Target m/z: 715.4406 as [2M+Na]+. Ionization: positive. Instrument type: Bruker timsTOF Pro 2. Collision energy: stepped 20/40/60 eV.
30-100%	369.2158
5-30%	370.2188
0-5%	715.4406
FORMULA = C20H30N2O3
PRECURSOR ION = C40H60N4NaO6+
